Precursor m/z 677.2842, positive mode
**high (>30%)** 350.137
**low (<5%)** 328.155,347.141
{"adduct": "[2M+Na]+", "formula": "C19H21NO4", "fragments": "350.137 C19H21NNaO4+", "instrument": "Bruker timsTOF Pro 2", "collision_energy": "40 eV", "ccs": "249.3"}
